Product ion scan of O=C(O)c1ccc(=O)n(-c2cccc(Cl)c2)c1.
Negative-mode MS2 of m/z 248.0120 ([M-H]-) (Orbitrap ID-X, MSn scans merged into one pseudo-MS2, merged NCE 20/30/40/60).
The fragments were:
41.003 (rel. 0.06),
50.003 (rel. 0.05),
116.050 (rel. 0.07),
139.042 (rel. 0.02) [C10H5N-],
140.050 (rel. 1.00) [C10H6N-],
144.045 (rel. 0.03),
168.045 (rel. 0.22) [C11H6NO-],
176.027 (rel. 0.59) [C10H7ClN-],
204.021 (rel. 0.36) [C11H7ClNO-],
248.011 (rel. 0.06) [C12H7ClNO3-]
